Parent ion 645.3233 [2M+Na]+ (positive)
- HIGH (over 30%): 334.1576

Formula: C15H25N3O2S
Instrument: Bruker timsTOF Pro 2
Collision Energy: stepped 20/40/60 eV
Ccs: 254.5
